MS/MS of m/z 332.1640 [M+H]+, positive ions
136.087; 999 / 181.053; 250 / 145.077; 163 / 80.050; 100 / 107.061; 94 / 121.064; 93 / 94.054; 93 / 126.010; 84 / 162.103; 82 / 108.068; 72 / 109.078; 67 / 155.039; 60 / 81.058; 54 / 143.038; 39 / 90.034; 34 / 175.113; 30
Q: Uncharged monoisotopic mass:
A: 331.1564
Q: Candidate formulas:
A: C12H19F2N7O2 (-0.3 ppm), C17H22ClN5 (+1.1 ppm), C17H21F4NO (+2.4 ppm), C20H20F3N (+5.9 ppm); 44 CHNOPSFCl formulas within 10 ppm
Q: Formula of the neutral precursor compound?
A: C17H22ClN5
Q: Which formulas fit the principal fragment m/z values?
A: 181.053 C9H10ClN2+, 145.077 C9H9N2+, 136.087 C7H10N3+, 126.010 C6H5ClN+, 121.064 C6H7N3+, 107.061 C6H7N2+, 94.054 C5H6N2+, 80.050 C5H6N+
Q: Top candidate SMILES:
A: CCc1cc(N2CCC(Nc3nccc(C)c3Cl)CC2)ncn1
Q: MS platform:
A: Bruker timsTOF Pro 2
Q: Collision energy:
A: 60 eV
Q: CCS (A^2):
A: 279.9
